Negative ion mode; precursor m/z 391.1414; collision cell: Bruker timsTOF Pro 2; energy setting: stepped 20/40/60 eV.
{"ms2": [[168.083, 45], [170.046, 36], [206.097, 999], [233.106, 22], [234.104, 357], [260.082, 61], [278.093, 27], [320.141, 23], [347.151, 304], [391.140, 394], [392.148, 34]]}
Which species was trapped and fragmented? [M-H]-. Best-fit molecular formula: C21H20N4O4. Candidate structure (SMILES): c1cc(-n2nnc(C(=O)N3CCOCC3C(=O)O)c2C)ccc1-c1ccccc1.
